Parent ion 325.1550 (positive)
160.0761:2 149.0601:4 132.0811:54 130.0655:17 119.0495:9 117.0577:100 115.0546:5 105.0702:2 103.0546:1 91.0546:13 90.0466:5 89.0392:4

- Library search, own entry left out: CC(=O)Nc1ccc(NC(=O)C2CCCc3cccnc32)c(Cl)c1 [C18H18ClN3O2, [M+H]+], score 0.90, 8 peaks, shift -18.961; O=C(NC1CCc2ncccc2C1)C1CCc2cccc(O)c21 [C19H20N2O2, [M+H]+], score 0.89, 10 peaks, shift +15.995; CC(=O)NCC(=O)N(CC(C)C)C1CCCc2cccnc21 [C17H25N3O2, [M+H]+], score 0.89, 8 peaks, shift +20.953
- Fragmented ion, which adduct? [M+H]+
- Which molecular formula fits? C19H20N2O3
- Unsaturation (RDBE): 11
- Connectivity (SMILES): COC(=O)c1cccc(CNC(=O)C2CCCc3cccnc32)c1
- MS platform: Bruker timsTOF Pro 2
- CE: 60 eV
- Collision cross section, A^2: 176.0
